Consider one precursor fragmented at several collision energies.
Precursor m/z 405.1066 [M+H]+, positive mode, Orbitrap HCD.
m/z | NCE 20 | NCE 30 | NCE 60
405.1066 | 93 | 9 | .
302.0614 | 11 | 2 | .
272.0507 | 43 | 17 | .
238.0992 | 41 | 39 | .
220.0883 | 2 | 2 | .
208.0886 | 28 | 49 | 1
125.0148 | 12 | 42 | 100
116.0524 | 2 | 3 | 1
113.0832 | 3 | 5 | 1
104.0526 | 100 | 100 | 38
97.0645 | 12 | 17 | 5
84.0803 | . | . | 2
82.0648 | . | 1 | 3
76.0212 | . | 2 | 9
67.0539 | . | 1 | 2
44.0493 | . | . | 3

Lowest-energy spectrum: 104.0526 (C4H10NS+) on top. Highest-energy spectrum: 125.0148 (C7H6Cl+) on top.
Q: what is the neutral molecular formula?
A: C17H25ClN2O3S2
Q: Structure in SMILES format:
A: O=S(=O)(Cc1ccccc1Cl)NCC1(N2CCSCC2)CCOCC1
